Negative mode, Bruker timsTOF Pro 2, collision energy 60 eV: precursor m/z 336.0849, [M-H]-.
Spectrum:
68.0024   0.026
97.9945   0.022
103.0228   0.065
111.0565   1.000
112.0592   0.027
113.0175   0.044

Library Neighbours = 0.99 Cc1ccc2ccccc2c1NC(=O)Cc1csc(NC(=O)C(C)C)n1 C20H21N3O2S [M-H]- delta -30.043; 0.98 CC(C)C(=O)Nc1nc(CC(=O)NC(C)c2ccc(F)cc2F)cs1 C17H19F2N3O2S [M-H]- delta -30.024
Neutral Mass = 337.0919
Formula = C15H19N3O2S2
Fragments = 113.0175 C4H5N2S-
Smiles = Cc1csc(CNC(=O)Cc2csc(NC(=O)C(C)C)n2)c1
